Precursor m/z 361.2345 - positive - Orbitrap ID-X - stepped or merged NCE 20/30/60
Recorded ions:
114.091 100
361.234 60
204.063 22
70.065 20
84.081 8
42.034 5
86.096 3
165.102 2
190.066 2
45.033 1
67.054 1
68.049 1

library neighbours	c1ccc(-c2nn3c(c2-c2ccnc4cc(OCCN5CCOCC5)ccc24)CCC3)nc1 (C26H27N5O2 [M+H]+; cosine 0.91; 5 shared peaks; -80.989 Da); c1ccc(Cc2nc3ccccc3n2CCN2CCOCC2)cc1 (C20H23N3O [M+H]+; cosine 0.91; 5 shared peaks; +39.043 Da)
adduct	[M+H]+
candidate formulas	C18H28N6O2 (-0.4 ppm), C18H36N2OS2 (+0.9 ppm), C13H31F3N6S (-3.0 ppm); 13 CHNOPSFCl formulas within 5 ppm
formula	C18H28N6O2
fragments	114.091 C6H12NO+; 84.081 C5H10N+; 70.065 C4H8N+; 42.034 C2H4N+
groups	amide; tertiary amine; morpholine; pyrazole
smiles	O1CCN(CCn2cc(NC(=O)c3cn(C)nc3C(C)(C)C)cn2)CC1
